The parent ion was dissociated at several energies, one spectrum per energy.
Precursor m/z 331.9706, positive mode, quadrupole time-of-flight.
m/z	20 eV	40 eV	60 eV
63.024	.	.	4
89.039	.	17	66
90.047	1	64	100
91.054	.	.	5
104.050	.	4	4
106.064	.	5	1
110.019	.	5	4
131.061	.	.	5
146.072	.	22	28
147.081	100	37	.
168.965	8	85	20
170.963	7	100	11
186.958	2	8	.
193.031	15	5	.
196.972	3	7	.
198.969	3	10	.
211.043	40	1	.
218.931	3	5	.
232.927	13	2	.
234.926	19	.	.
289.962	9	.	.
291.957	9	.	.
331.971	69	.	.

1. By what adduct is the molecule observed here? [M+H]+
2. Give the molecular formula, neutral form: C10H10BrN3O3S
3. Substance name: 3-bromo-4-methyl-N-(5-methyl-1,2,4-oxadiazol-3-yl)benzene-1-sulfonamide
4. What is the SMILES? Cc1nc(NS(=O)(=O)c2ccc(C)c(Br)c2)no1
